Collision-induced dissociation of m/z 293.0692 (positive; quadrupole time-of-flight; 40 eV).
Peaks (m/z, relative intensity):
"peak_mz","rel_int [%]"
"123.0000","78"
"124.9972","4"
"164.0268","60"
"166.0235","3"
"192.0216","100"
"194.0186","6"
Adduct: [M+H]+
Formula: C14H13ClN2O3
Smiles: Cn1c(C(=O)NC2(C(=O)O)CC2)c(Cl)c2ccccc21
Name: 1-(3-chloro-1-methyl-1H-indole-2-amido)cyclopropane-1-carboxylic acid
